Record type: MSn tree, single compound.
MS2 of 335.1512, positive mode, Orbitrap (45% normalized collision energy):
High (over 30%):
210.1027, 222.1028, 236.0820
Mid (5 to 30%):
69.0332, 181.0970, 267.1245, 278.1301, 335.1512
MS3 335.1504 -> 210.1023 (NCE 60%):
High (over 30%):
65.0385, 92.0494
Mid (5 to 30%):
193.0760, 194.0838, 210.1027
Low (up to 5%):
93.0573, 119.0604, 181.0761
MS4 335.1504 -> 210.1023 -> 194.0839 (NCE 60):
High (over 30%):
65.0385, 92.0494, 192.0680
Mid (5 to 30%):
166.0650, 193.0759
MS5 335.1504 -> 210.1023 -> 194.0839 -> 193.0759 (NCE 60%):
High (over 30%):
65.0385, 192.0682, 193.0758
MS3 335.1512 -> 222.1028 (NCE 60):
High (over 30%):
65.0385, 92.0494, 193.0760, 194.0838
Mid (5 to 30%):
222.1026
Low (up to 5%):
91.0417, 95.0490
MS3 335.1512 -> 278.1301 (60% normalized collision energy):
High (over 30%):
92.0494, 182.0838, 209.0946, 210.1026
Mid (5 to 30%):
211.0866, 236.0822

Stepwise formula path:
C19H19N4O2+ -(C6H7NO2)-> C13H12N3+ -(H2N)-> C13H10N2+ -(H)-> C13H9N2+
C19H19N4O2+ -(C5H7NO2)-> C14H12N3+
Q: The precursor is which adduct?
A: [M+H]+
Q: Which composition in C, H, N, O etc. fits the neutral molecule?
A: C19H18N4O2
Q: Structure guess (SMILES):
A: O=C(CNC(=O)C1CC1)Nc1ccc(-n2cnc3ccccc32)cc1
